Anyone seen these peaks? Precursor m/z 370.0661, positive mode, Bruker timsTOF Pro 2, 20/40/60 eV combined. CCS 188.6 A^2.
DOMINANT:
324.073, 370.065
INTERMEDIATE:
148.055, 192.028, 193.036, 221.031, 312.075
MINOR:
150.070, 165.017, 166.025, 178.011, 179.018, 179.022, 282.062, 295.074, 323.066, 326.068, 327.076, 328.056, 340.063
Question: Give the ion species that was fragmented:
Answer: [M+H]+
Question: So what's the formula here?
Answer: C18H12FN3O3S
Question: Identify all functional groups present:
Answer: lactam; nitro; benzene ring; thiazole; aryl fluoride
Question: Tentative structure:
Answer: O=C1CCc2cc(-c3csc(-c4ccc([N+](=O)[O-])cc4)n3)c(F)cc2N1
